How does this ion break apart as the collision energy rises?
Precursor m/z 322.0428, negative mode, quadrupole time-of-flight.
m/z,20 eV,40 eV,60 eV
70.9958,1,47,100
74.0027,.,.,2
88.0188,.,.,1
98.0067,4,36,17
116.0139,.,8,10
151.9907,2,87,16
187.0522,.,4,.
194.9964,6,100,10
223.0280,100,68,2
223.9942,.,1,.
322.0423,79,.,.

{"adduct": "[M-H]-", "fragments": "223.0280 C10H8ClN2O2-; 194.9964 C8H4ClN2O2-; 151.9907 C7H3ClNO-; 98.0067 C4H4NS-", "formula": "C14H14ClN3O2S", "smiles": "CCNC(=O)c1cc(Cl)ccc1NC(=O)c1scnc1C"}
